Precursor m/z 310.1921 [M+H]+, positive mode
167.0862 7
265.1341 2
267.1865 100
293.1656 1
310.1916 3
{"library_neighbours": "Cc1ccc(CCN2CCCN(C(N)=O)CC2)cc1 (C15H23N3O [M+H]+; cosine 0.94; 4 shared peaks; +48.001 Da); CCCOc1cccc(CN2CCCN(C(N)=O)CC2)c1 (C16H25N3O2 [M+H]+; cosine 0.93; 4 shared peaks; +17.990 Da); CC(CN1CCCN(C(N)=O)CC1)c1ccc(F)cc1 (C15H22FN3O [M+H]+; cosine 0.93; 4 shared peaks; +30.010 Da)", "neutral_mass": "309.1841", "formula": "C19H23N3O", "fragments": "267.1865 C18H23N2+; 167.0862 C13H11+", "smiles": "NC(=O)N1CCCN(Cc2cccc(-c3ccccc3)c2)CC1", "instrument": "Bruker timsTOF Pro 2", "collision_energy": "20 eV", "ccs": "176.6"}
